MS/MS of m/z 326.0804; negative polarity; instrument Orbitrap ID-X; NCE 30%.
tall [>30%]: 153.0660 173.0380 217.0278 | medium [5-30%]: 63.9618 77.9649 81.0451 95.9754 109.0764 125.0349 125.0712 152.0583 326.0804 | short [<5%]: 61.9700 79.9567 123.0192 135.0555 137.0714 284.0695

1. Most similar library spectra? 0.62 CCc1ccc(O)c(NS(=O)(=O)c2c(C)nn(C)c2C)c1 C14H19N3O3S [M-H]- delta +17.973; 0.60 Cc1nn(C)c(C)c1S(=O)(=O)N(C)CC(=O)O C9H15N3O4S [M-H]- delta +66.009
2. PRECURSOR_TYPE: [M-H]-
3. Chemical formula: C13H17N3O5S
4. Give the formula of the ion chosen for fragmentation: C13H16N3O5S-
5. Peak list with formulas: 217.0278 C7H9N2O4S-, 173.0380 C6H9N2O2S-, 153.0660 C7H9N2O2-, 109.0764 C6H9N2-, 63.9618 O2S-
6. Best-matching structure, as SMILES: CCN1C=C(C(=O)OCc2c(C)noc2C)C(C)=NS1(=O)=O
7. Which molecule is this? (3,5-DIMETHYL-4-ISOXAZOLYL)METHYL 2-ETHYL-5-METHYL-2H-1,2,6-THIADIAZINE-4-CARBOXYLATE 1,1-DIOXIDE
